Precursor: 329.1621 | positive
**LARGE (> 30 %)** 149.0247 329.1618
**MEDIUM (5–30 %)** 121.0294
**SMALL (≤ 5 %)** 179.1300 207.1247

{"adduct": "[M+H]+", "formula": "C17H20N4O3", "fragments": "149.0247 C8H5O3+, 121.0294 C7H5O2+", "smiles": "CCn1cnnc1C1CCN(C(=O)c2ccc3c(c2)OCO3)CC1", "instrument": "Bruker timsTOF Pro 2", "collision_energy": "stepped 20/40/60 eV", "ccs": "177.3"}
